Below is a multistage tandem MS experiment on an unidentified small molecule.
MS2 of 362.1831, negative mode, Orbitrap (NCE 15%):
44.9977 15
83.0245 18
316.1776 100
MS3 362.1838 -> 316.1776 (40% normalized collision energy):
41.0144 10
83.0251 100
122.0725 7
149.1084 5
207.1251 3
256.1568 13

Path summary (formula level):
C17H24N5O4- -(CH2O2)-> C16H22N5O2-
Adduct	[M+HCOO]-
Formula	C16H23N5O2
Smiles	Cc1nc(C(C)(C)NC(=O)c2cc(C3CCCCC3)[nH]n2)no1
